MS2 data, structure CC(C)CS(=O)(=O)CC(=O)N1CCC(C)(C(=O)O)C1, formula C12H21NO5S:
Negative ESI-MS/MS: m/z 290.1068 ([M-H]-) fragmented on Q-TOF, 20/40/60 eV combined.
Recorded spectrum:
78.9849 = 38 = CH3O2S-; 103.9567 = 104 = C2O3S-; 128.0717 = 590 = C6H10NO2-; 135.0482 = 22 = C5H11O2S-; 161.0282 = 1000 = C6H9O3S-; 290.1068 = 196 = C12H20NO5S-
CCS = 164.2
